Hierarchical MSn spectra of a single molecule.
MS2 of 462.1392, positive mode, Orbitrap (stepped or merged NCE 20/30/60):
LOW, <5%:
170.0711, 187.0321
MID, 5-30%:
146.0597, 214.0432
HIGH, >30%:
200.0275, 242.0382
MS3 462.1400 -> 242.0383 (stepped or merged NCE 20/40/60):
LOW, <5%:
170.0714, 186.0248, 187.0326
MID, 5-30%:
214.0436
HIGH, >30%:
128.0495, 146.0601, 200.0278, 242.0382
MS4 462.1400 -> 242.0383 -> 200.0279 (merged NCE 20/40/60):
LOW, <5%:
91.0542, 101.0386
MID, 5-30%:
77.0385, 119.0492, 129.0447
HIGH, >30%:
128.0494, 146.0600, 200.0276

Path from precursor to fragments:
C24H21FN5O2S+ -(C12H13FN2O)-> C12H8N3OS+ -(C2H2O)-> C10H6N3S+
Adduct	[M+H]+
Formula	C24H20FN5O2S
Smiles	O=C(CSc1nnc2ccc3ccccc3n12)N1CCC(c2noc3ccc(F)cc23)CC1
